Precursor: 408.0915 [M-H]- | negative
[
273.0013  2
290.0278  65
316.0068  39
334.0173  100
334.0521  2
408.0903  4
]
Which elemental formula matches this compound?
C18H24BrN3O3
Annotate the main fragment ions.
334.0173 C14H13BrN3O2-, 316.0068 C14H11BrN3O-, 290.0278 C13H13BrN3-
Which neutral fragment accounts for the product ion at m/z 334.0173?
C4H10O
Translate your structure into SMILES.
C1CC2CC1C(C(=O)Nc1ccc(Br)cc1N)N2C(=O)OC(C)(C)C
Instrument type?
Orbitrap ID-X
Which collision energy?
15% (normalized)
